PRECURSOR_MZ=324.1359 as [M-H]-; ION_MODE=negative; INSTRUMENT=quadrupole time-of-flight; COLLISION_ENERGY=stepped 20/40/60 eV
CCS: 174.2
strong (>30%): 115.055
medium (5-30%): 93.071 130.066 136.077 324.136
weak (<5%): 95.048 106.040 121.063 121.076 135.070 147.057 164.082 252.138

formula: C18H19N3O3
smiles: C#CCCC1(CCC(=O)NC2CC(C(=O)O)c3ccccc32)N=N1
